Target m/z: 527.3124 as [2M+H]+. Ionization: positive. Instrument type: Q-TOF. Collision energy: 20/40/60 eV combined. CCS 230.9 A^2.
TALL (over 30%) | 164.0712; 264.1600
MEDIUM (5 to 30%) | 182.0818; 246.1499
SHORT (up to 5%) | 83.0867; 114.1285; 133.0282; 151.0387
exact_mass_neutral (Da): 263.1521. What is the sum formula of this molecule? C15H21NO3. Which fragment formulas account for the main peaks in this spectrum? 264.1600 C15H22NO3+; 246.1499 C15H20NO2+; 182.0818 C9H12NO3+; 164.0712 C9H10NO2+; 133.0282 C8H5O2+. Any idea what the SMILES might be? CN(C(=O)c1ccc(O)c(CO)c1)C1CCCCC1.
